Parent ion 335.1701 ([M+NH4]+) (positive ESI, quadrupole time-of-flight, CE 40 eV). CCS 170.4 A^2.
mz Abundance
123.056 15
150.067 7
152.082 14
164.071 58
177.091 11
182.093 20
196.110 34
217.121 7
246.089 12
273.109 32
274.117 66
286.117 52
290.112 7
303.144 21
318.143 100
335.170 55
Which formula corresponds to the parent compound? C16H19N3O4. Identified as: 5-{[(1-cyclopentyl-1H-pyrazol-3-yl)formamido]methyl}-2-methylfuran-3-carboxylic acid. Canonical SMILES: Cc1oc(CNC(=O)c2ccn(C3CCCC3)n2)cc1C(=O)O.
